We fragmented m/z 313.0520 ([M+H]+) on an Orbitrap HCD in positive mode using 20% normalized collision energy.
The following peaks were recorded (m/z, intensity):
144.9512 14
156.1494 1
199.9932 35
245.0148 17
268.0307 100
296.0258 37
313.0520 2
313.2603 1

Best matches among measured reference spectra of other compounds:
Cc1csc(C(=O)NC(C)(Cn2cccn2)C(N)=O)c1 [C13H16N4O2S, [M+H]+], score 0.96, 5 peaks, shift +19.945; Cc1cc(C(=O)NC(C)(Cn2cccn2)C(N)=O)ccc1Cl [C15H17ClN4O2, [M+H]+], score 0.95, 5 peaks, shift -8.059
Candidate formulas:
C12H13ClN4O2S (-0.2 ppm), C10H14F6S2 (+2.0 ppm), C17H12O4S (-2.9 ppm), C14H14Cl2N2O2 (+4.8 ppm); 44 CHNOPSFCl formulas within 5 ppm
Neutral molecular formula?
C12H13ClN4O2S
Fragment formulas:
296.0258 C12H11ClN3O2S+, 268.0307 C11H11ClN3OS+, 245.0148 C9H10ClN2O2S+, 199.9932 C8H7ClNOS+, 144.9512 C5H2ClOS+
Suggested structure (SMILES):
CC(Cn1cccn1)(NC(=O)c1cscc1Cl)C(N)=O
